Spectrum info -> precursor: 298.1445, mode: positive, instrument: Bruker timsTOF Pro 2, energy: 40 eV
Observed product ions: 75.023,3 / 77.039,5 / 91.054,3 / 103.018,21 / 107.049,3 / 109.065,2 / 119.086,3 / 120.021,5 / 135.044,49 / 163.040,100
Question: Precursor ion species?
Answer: [M+H]+
Question: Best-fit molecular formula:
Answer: C18H19NO3
Question: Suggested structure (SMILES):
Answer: CCc1cccc(C)c1NC(=O)c1ccc(C(=O)OC)cc1
